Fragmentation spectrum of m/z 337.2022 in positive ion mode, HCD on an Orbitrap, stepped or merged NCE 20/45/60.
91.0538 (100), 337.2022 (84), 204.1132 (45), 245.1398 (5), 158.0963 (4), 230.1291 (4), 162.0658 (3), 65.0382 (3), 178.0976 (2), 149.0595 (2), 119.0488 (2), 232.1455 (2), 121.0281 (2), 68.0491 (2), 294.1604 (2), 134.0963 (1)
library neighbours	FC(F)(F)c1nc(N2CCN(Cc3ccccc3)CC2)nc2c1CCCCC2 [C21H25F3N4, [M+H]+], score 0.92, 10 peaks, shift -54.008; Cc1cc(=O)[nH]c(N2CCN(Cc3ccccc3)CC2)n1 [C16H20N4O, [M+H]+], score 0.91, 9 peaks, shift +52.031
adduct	[M+H]+
neutral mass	336.1950
candidate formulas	C20H24N4O (-0.3 ppm), C12H26ClFN8 (-1.1 ppm), C20H32S2 (+1.1 ppm), C19H28O5 (+3.7 ppm); 13 CHNOPSFCl formulas within 5 ppm
formula	C20H24N4O
fragments	245.1398 C13H17N4O+, 230.1291 C13H16N3O+, 204.1132 C11H14N3O+, 158.0963 C11H12N+, 91.0538 C7H7+
diagnostic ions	91.0538 = benzyl/tropylium
smiles	CC1CC(=O)c2cnc(N3CCN(Cc4ccccc4)CC3)nc2C1
